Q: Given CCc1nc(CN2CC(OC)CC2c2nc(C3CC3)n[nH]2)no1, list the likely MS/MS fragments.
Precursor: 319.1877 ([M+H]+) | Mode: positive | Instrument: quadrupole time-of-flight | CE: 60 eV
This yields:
above 30% of base peak: 78.034 80.050 95.061 122.072 136.087 160.088
5-30%: 86.061 110.072
Ion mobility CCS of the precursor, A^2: 176.3
